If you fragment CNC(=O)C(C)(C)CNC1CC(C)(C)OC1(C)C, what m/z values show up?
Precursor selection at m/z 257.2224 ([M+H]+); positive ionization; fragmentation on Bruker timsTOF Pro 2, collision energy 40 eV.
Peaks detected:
strong (>30%): 126.1286 [C8H16N+] 124.1129 [C8H14N+] 114.0922 [C6H12NO+] 100.0764 [C5H10NO+] 82.0652 [C5H8N+]
medium (5-30%): 183.1508 [C10H19N2O+] 156.1385 [C9H18NO+] 140.1439 [C9H18N+] 138.1286 [C9H16N+] 109.1019 [C8H13+] 102.0919 [C5H12NO+] 98.0968 [C6H12N+] 96.0818 [C6H10N+] 84.0811 [C5H10N+] 72.0810 [C4H10N+] 70.0654 [C4H8N+]
